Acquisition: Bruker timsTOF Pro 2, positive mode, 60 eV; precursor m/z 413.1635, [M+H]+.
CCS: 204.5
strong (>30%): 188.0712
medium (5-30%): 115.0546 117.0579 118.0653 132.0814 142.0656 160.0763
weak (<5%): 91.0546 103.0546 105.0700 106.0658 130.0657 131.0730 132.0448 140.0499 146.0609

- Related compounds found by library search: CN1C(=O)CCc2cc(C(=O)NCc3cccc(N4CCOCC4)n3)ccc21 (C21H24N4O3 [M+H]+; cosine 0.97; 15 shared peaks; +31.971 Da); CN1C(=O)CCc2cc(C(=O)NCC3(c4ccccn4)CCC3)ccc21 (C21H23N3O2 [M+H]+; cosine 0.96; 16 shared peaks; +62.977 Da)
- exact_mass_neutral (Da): 412.1554
- Formula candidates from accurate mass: C23H25ClN2O3 (+2.1 ppm), C14H21FN10O2S (+2.1 ppm), C18H22F6N2O2 (-5.6 ppm), C11H22ClF5N8O (+9.0 ppm); 157 CHNOPSFCl formulas within 10 ppm
- What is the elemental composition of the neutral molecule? C23H25ClN2O3
- Suggested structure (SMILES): CN1C(=O)CCc2cc(C(=O)NCC3(c4ccc(Cl)cc4)CCOCC3)ccc21
- Give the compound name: N-{[4-(4-chlorophenyl)oxan-4-yl]methyl}-1-methyl-2-oxo-1,2,3,4-tetrahydroquinoline-6-carboxamide
